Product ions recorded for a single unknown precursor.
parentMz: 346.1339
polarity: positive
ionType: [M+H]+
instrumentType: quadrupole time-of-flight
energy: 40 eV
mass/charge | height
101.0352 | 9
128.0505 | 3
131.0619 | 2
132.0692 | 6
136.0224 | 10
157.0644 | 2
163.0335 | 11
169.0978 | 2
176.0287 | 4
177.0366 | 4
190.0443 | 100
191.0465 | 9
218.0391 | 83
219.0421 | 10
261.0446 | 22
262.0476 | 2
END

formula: C16H19N5O2S
name: 1-cyclopentyl-3-{2-[(4-phenyl-4H-1,2,4-triazol-3-yl)sulfanyl]acetyl}urea
smiles: O=C(CSc1nncn1-c1ccccc1)NC(=O)NC1CCCC1
